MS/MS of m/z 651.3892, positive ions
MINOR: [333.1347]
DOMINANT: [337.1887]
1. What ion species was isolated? [2M+Na]+
2. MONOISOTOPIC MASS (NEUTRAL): 314.1994
3. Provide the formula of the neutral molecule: C19H26N2O2
4. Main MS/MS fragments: 337.1887 C19H26N2NaO2+
5. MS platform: Bruker timsTOF Pro 2
6. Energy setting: 40 eV
7. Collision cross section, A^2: 261.9
